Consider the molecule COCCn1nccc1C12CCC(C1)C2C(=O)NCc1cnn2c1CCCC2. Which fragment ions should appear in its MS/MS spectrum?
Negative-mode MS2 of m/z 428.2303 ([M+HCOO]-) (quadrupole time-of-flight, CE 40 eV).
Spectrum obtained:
mz	Relative intensity	ion
124.025	2
131.061	6	C8H7N2-
143.059	2
147.093	5	C9H11N2-
161.072	3	C9H9N2O-
171.094	3	C11H11N2-
173.106	16
190.098	2	C10H12N3O-
216.114	100	C12H14N3O-
350.199	25	C20H24N5O-
382.219	4
Ion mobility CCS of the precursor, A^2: 202.3
